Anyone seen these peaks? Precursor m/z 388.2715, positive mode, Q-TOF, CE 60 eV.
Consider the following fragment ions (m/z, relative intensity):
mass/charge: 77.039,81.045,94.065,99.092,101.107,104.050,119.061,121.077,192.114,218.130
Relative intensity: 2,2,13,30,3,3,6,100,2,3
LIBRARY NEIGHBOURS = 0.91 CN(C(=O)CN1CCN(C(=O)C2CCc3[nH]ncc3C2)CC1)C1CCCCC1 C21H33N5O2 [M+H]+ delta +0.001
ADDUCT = [M+H]+
FORMULA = C21H33N5O2
PRECURSOR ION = C21H34N5O2+
FRAGMENTS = 121.077 C7H9N2+; 119.061 C7H7N2+; 99.092 C5H11N2+; 94.065 C6H8N+
SMILES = C1CCCCC1N(C)C(=O)CN1CCN(C(=O)C2CCc3cn[nH]c3C2)CC1
